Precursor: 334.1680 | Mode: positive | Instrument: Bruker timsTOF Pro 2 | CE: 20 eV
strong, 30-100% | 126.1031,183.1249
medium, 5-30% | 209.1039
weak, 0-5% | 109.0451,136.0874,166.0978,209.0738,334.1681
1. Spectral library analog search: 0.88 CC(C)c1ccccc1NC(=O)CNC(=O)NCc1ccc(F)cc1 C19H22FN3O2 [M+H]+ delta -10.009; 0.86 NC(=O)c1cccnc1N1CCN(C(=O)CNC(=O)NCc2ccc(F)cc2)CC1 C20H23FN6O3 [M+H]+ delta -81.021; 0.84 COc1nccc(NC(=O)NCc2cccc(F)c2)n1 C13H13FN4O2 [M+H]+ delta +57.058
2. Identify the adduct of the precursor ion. [M+H]+
3. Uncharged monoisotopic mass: 333.1601
4. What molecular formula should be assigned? C16H20FN5O2
5. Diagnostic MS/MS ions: 109.0451 = fluorobenzyl
6. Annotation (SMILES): Cc1nn(C)c(C)c1NC(=O)CNC(=O)NCc1ccc(F)cc1
7. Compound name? 2-({[(4-fluorophenyl)methyl]carbamoyl}amino)-N-(1,3,5-trimethyl-1H-pyrazol-4-yl)acetamide
